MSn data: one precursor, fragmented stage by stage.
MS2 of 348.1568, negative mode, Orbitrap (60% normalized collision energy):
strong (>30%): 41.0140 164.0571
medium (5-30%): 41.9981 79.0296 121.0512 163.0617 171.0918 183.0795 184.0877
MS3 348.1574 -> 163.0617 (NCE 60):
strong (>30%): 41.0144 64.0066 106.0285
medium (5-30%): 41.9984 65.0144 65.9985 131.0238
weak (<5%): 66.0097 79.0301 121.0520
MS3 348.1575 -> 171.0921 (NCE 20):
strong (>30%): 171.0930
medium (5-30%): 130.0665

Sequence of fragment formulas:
C18H18N7O- -(C7H7N5O)-> C11H11N2-
Question: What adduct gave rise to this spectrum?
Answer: [M-H]-
Question: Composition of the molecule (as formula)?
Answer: C18H19N7O
Question: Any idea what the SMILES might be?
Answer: Cc1ccc(C)c(-n2ncc(Nc3nc4c(cnn4C)c(=O)[nH]3)c2C)c1
